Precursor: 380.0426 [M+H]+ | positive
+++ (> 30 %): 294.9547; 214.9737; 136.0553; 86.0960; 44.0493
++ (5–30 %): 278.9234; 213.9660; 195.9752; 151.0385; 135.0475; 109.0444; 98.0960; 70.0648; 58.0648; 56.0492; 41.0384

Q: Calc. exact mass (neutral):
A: 379.0365
Q: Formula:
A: C13H19BrFN3O2S
Q: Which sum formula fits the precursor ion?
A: C13H20BrFN3O2S+
Q: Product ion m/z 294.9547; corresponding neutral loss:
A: C5H11N
Q: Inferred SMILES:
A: CCCN1CCN(c2c(F)cc(S(N)(=O)=O)cc2Br)CC1
Q: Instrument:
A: Orbitrap ID-X
Q: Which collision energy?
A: 60% (normalized)
